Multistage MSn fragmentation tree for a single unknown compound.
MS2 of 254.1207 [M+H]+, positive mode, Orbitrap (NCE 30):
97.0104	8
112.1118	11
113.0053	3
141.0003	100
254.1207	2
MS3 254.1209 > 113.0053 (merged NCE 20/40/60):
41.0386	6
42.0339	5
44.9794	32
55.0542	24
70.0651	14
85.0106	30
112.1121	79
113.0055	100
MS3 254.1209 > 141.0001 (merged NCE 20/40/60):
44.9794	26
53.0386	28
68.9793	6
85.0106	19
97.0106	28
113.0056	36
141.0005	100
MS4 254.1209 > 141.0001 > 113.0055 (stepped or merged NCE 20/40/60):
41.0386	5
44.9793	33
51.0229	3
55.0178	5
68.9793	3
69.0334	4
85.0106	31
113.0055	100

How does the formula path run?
C13H20NO2S+ -(C8H15NO)-> C5H5OS+
C13H20NO2S+ -(C7H15N)-> C6H5O2S+ -(CO)-> C5H5OS+
FORMULA: C13H19NO2S
SMILES: CC1CCCC(C)N1Cc1ccc(C(=O)O)s1
